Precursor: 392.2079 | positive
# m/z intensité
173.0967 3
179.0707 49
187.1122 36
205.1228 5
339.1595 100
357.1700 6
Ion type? [M+NH4]+
Formula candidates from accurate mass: C15H32Cl2N2O4 (+0.4 ppm), C21H26O6 (+3.0 ppm), C19H28F2O3S (+3.6 ppm); 41 CHNOPSFCl formulas within 5 ppm
Composition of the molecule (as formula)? C21H26O6
Which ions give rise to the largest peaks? 357.1700 C21H25O5+; 339.1595 C21H23O4+; 205.1228 C13H17O2+; 187.1122 C13H15O+; 179.0707 C10H11O3+
Functional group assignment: alcohol; methoxy; benzene ring
2D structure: COc1cc(CCc2ccc(OCC(O)C(C)(C)O)cc2)cc2c1OCO2
Known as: 1-[4-[2-(7-methoxy-1,3-benzodioxol-5-yl)ethyl]phenoxy]-3-methylbutane-2,3-diol
Instrument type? Orbitrap ID-X
Energy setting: NCE 20
